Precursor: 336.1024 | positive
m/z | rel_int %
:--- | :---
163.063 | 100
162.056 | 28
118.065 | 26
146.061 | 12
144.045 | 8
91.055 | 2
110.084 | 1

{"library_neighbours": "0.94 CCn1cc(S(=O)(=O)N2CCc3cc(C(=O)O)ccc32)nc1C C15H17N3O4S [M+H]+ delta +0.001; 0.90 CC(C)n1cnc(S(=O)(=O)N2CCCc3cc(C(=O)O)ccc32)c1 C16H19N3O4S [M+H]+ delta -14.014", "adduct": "[M+H]+", "neutral_mass": "335.0940", "formula": "C15H17N3O4S", "precursor_ion": "C15H18N3O4S+", "groups": "carboxylic acid; aniline nitrogen; sulfonamide; benzene ring; imidazole", "smiles": "c1c(C(=O)O)ccc2c1CCN2S(=O)(=O)c1c[nH]c(C(C)C)n1", "instrument": "Bruker timsTOF Pro 2", "collision_energy": "40 eV", "ccs": "177.1"}
